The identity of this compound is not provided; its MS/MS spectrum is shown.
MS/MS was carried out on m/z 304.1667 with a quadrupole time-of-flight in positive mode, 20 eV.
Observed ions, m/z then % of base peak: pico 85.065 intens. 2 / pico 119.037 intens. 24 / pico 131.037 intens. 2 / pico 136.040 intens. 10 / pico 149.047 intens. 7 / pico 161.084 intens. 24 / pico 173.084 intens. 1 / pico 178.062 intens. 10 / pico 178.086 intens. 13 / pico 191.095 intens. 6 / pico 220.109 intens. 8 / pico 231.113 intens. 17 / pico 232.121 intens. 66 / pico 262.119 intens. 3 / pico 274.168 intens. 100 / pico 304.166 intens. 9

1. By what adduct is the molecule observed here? [M+H]+
2. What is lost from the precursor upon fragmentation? C3H6 (propene) to 262.119
3. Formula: C16H21N3O3
4. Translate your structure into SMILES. c1(OC(C)C)ccc(-c2nonc2NC(=O)CCCC)cc1
